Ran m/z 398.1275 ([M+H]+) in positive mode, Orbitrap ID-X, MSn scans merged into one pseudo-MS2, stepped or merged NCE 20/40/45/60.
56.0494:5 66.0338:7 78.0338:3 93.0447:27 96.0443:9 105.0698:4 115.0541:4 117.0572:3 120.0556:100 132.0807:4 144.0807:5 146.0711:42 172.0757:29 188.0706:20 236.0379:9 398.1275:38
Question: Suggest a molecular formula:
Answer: C19H19N5O3S
Question: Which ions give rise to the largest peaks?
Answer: 172.0757 C11H10NO+, 146.0711 C8H8N3+, 120.0556 C6H6N3+
Question: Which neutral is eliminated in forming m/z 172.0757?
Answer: C8H10N4O2S
Question: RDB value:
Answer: 13
Question: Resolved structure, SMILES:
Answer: c12cc(S(=O)(=O)NC(C)c3nnc4ccccn34)cc3c1N(CCC2)C(=O)C3
